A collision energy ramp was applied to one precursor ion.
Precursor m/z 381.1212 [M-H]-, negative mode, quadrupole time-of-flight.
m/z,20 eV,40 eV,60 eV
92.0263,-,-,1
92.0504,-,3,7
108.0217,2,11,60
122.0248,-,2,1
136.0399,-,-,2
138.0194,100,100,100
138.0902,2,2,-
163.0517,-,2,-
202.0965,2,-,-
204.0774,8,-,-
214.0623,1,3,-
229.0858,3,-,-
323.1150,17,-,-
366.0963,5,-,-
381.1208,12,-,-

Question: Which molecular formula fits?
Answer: C19H18N4O5
Question: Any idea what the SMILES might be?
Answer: Cc1c(NC(=O)COc2ccc([N+](=O)[O-])cc2)c(=O)n(-c2ccccc2)n1C
Question: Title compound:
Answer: N-(1,5-dimethyl-3-oxo-2-phenyl-2,3-dihydro-1H-pyrazol-4-yl)-2-(4-nitrophenoxy)acetamide
